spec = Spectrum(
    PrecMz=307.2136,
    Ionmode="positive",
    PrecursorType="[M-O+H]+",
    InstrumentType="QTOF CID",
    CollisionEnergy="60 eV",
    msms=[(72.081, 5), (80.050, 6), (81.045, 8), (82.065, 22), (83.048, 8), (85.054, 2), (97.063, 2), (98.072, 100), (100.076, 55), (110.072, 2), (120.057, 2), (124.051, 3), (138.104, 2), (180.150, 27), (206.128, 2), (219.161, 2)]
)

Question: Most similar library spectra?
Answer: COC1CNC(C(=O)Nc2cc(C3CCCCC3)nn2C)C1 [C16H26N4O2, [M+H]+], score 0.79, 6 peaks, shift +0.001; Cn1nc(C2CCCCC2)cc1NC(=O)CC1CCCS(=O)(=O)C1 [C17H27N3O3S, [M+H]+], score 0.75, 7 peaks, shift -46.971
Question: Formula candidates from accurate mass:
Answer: C9H26N10OS (+0.2 ppm), C13H27FN4O4 (-1.2 ppm), C16H26N4O3 (+2.3 ppm), C14H23FN8 (-5.4 ppm); 17 CHNOPSFCl formulas within 10 ppm
Question: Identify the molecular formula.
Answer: C16H26N4O3
Question: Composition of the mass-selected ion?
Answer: C16H27N4O2+
Question: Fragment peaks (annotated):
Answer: 100.076 C5H10NO+; 98.072 C4H8N3+; 82.065 C5H8N+
Question: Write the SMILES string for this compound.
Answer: O=C(NCC1CC(c2nncn2C)CC1O)C1CC(OCC)C1
